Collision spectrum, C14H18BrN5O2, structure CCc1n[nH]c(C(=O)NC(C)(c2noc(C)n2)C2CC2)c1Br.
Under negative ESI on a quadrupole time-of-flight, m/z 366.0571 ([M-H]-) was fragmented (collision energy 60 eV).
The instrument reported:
M/Z;height
78.920;0.218
83.025;1.000
91.055;0.039
148.087;0.052
